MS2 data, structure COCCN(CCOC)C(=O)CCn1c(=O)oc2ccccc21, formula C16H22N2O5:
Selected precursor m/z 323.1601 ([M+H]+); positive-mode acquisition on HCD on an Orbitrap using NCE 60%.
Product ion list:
| mz | abundance |
| :--- | :--- |
| 156.1018 | 100 |
| 148.0392 | 93 |
| 55.0176 | 59 |
| 59.0489 | 55 |
| 102.0910 | 23 |
| 95.0488 | 20 |
| 98.0598 | 17 |
| 70.0648 | 13 |
| 136.0392 | 13 |
| 105.0445 | 9 |
| 104.0491 | 6 |
| 96.0804 | 5 |
| 77.0384 | 4 |
| 124.0755 | 3 |
| 134.1173 | 2 |
